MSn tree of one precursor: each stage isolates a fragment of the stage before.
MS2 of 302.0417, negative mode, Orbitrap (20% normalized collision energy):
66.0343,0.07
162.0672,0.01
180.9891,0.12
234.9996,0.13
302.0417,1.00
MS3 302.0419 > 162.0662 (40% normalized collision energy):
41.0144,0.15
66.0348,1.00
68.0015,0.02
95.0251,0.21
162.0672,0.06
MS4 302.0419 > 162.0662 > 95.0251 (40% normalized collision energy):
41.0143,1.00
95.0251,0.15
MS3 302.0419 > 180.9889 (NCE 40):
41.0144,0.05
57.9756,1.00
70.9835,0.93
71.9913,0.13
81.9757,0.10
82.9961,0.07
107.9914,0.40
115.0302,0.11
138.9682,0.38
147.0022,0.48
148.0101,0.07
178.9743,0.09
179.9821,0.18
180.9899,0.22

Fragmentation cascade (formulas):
C14H12N3OS2- -(C7H7NO)-> C7H5N2S2-
{"adduct": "[M-H]-", "formula": "C14H13N3OS2", "smiles": "O=C(CCn1cccc1)Nc1nc(-c2cccs2)cs1"}
